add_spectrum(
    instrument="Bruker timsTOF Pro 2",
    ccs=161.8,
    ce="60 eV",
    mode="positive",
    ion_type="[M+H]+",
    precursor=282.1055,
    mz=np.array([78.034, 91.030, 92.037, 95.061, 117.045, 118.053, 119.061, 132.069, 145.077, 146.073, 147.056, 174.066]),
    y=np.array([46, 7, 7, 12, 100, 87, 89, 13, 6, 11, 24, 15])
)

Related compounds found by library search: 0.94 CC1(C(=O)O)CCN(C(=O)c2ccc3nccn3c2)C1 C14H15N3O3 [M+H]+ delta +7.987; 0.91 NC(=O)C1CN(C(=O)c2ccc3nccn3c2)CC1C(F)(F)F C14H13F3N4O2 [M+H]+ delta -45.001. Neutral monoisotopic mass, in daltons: 281.0976. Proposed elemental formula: C13H13F2N3O2. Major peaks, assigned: 119.061 C7H7N2+, 118.053 C7H6N2+, 117.045 C7H5N2+. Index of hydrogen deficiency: 8. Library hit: 2-(difluoromethyl)-4-{imidazo[1,2-a]pyridine-6-carbonyl}morpholine. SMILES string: O=C(c1ccc2nccn2c1)N1CCOC(C(F)F)C1.
